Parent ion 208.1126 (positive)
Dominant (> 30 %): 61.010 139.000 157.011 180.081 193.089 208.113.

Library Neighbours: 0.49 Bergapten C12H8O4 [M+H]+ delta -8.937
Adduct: [M+H-H2O]+
Formula: C15H15NO
Rdbe: 9
Name: OG-L002
Smiles: c1cc(C2CC2N)ccc1-c1cccc(O)c1
Instrument: Orbitrap ID-X
Collision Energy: 45% (normalized)
